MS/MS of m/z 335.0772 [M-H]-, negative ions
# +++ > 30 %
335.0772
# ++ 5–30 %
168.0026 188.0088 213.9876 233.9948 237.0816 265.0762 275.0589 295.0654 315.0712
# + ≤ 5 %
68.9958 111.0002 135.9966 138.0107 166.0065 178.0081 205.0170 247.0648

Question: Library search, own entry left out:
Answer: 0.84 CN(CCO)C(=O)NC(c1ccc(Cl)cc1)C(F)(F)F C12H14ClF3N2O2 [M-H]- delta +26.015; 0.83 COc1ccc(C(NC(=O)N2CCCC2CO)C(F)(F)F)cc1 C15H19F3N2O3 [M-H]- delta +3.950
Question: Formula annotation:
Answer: C14H16ClF3N2O2
Question: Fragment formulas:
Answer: 315.0712 C14H14ClF2N2O2-, 295.0654 C14H13ClFN2O2-, 275.0589 C14H12ClN2O2-, 213.9876 C9H3ClF2NO-, 168.0026 C8H4ClFN-
Question: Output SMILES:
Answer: FC(F)(F)C(NC(=O)N1CCCC1CO)c1ccc(Cl)cc1
Question: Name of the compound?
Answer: N-[1-(4-chlorophenyl)-2,2,2-trifluoroethyl]-2-(hydroxymethyl)pyrrolidine-1-carboxamide
Question: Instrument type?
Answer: Bruker timsTOF Pro 2
Question: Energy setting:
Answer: stepped 20/40/60 eV
Question: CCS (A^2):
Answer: 182.2
